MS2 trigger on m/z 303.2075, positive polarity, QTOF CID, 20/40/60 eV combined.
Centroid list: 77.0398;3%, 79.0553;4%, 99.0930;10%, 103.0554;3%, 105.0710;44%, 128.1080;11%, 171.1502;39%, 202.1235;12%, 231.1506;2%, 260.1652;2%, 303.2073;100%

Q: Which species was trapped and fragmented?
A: [M+H]+
Q: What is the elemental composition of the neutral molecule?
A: C18H26N2O2
Q: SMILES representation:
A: Cc1ccc(CC(=O)N2CCN(CC3(C)COC3)CC2)cc1
